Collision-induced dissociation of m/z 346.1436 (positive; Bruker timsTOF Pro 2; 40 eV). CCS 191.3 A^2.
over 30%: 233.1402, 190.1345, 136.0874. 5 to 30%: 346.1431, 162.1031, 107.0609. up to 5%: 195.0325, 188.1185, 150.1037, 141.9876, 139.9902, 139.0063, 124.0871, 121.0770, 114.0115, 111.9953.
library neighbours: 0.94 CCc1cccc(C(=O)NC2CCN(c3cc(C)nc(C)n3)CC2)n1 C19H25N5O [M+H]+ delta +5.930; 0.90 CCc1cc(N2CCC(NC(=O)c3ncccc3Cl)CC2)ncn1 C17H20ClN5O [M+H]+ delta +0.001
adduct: [M+H]+
candidate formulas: C17H20ClN5O (+2.0 ppm), C11H21F2N3O7 (+4.5 ppm), C13H26Cl2FN3O2 (-6.6 ppm), C13H26F2NO3PS (+7.0 ppm); 65 CHNOPSFCl formulas within 10 ppm
formula: C17H20ClN5O
precursor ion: C17H21ClN5O+
fragments: 233.1402 C12H17N4O+; 190.1345 C11H16N3+; 162.1031 C9H12N3+; 139.9902 C6H3ClNO+; 136.0874 C7H10N3+; 124.0871 C6H10N3+; 107.0609 C6H7N2+
smiles: C1CC(NC(=O)c2ccc(Cl)cn2)CCN1c1cc(C)nc(C)n1
